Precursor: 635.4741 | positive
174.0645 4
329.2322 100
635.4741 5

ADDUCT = [2M+Na]+
FORMULA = C17H30N4O
FRAGMENTS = 329.2322 C17H30N4NaO+; 174.0645 C7H9N3NaO+
RDBE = 5
SMILES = CCC1(CC)CCCN(C(=O)Nc2ccn(C(C)C)n2)CC1
NAME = 4,4-diethyl-N-[1-(propan-2-yl)-1H-pyrazol-3-yl]azepane-1-carboxamide
INSTRUMENT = Bruker timsTOF Pro 2
COLLISION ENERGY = 20/40/60 eV combined
CCS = 262.0
